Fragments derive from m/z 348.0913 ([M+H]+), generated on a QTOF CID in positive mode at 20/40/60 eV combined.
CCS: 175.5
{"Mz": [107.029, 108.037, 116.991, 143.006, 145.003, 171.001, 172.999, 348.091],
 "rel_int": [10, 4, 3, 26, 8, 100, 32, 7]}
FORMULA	C17H15ClFN3O2
FRAGMENTS	171.001 C8H5ClFO+; 143.006 C7H5ClF+; 108.037 C7H5F+; 107.029 C7H4F+
SMILES	Cc1ccc(-c2n[nH]c(NC(=O)c3ccc(C)c(Cl)c3F)c2C)o1
